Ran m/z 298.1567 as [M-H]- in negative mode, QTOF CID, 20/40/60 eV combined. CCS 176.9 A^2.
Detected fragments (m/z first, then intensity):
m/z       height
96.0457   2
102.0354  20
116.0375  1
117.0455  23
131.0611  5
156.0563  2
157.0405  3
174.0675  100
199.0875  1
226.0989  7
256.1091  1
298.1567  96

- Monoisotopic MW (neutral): 299.1634
- Ion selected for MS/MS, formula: C17H20N3O2-
- What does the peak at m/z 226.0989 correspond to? C13H12N3O-
- Which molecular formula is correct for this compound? C17H21N3O2
- Tentative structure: C=CCC1(NC(=O)CNc2ccc(C#N)cc2)CCOCC1
- Name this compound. 2-[(4-cyanophenyl)amino]-N-[4-(prop-2-en-1-yl)oxan-4-yl]acetamide
